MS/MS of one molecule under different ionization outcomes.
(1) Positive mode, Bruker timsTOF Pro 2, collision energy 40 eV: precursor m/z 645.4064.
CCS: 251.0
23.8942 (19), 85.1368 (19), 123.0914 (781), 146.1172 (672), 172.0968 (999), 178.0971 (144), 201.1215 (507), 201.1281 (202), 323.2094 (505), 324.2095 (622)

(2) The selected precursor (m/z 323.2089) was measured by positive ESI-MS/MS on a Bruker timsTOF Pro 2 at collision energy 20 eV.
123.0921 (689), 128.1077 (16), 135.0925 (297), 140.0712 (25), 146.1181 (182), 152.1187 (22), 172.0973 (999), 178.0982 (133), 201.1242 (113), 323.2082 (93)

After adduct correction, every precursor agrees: 322.1996 from 645.4064 as [2M+H]+, 322.2016 from 323.2089 as [M+H]+.
Question: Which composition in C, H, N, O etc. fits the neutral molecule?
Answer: C16H26N4O3
Question: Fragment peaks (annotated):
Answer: from the [M+H]+ precursor, 178.0982 C9H12N3O+, 172.0973 C8H14NO3+, 146.1181 C7H16NO2+, 135.0925 C8H11N2+, 123.0921 C7H11N2+
Question: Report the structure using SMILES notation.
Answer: C1(OC)CN(C(=O)NCc2c(C3CC3)cnn2C)C(C)(CO)C1
